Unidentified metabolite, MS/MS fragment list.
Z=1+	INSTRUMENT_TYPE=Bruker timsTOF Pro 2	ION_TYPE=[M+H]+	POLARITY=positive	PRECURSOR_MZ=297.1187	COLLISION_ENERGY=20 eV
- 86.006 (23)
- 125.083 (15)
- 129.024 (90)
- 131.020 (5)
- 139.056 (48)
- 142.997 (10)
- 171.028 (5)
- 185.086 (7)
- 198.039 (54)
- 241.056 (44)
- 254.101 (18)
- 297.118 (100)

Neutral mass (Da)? 296.1107. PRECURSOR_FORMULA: C13H18FN4OS+. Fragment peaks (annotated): 241.056 C9H10FN4OS+; 171.028 C8H8FOS+; 139.056 C8H8FO+. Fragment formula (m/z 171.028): C8H8FOS+. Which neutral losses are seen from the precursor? C4H8 (butene) to 241.056. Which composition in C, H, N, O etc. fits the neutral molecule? C13H17FN4OS. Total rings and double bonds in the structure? 7. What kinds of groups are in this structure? thioether, benzene ring, aryl fluoride. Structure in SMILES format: CC(C)Cn1nnnc1SCCOc1ccccc1F.
